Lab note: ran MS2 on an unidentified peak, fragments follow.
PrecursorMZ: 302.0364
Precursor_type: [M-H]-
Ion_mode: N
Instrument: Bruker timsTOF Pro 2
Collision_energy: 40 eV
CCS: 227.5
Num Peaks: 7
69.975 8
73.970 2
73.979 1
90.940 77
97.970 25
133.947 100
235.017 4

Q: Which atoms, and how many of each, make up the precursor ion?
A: C11H13ClN3O3S-
Q: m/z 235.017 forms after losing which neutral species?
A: CH6ClN
Q: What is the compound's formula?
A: C11H14ClN3O3S
Q: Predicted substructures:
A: amide, phenol, piperidine, aryl chloride
Q: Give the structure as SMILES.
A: CNC(=O)C1CCCCN1C(=O)c1snc(O)c1Cl
